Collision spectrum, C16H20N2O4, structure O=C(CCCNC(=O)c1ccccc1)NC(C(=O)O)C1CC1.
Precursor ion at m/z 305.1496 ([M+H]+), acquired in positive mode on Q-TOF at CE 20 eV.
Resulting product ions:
large (over 30%): 105.034 | medium (5 to 30%): 305.151; 259.145; 190.087; 184.097; 183.113 | small (up to 5%): 287.138; 77.039
CCS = 175.9
